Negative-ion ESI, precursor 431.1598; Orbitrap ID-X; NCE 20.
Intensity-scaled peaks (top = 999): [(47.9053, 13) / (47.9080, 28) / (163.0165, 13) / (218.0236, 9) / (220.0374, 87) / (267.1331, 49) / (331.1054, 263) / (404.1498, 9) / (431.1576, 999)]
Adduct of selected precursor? [M-H]-
What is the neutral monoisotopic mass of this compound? 432.1672
From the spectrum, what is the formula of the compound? C20H24F4N2O4
Give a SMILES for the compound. CC(C)(C)OC(=O)N1CCC(C(=O)NCC(=O)c2ccc(F)c(C(F)(F)F)c2)CC1
